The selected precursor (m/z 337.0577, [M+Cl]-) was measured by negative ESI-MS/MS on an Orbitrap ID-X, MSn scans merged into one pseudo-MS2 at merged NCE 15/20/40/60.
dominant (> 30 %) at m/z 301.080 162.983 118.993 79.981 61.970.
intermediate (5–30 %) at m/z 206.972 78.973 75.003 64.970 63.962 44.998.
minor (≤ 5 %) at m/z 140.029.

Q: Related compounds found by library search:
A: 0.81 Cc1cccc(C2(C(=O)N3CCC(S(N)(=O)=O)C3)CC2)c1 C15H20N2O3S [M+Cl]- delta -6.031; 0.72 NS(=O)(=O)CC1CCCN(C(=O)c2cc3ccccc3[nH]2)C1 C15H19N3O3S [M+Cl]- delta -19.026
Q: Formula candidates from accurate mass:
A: C10H14F4N2O4 (-2.2 ppm), C9H15N6O4P (-3.1 ppm), C11H18N4O2S2 (+3.9 ppm), C11H18F3O4P (-3.9 ppm); 28 CHNOPSFCl formulas within 5 ppm
Q: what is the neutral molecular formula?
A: C11H18N4O2S2
Q: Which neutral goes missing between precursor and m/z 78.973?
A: C11H17ClN3S
Q: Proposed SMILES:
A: NS(=O)(=O)CC1CCCN(c2nc(C3CC3)ns2)C1
